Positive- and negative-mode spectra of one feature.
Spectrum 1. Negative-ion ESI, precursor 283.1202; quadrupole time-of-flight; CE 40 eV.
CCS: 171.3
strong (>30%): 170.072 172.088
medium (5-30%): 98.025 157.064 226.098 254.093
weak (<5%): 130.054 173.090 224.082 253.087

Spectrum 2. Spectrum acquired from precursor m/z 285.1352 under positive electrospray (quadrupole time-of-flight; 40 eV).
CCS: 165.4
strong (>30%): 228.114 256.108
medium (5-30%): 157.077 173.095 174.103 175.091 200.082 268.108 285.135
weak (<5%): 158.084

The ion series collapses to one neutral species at 284.1275 from 283.1202 as [M-H]-; 284.1279 from 285.1352 as [M+H]+.
{"formula": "C15H16N4O2", "fragments": "from the [M+H]+ precursor, 268.108 C15H14N3O2+, 256.108 C14H14N3O2+, 228.114 C13H14N3O+, 200.082 C11H10N3O+, 174.103 C10H12N3+", "smiles": "Cn1ccnc1-c1cccc(NC(=O)C2CNC(=O)C2)c1"}
